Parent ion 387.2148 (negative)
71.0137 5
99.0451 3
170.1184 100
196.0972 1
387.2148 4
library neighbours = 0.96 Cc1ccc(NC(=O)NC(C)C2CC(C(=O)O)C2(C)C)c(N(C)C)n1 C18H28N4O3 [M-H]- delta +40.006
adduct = [M-H]-
neutral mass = 388.2223
candidate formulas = C17H30F2N6S (0.0 ppm), C19H28N6O3 (-0.5 ppm), C21H37ClO2S (+4.6 ppm); 31 CHNOPSFCl formulas within 5 ppm
formula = C19H28N6O3
smiles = CC(NC(=O)NC(c1nccn1C)c1nccn1C)C1CC(C(=O)O)C1(C)C
instrument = Orbitrap ID-X, MSn scans merged into one pseudo-MS2
collision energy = stepped or merged NCE 20/30/40/60
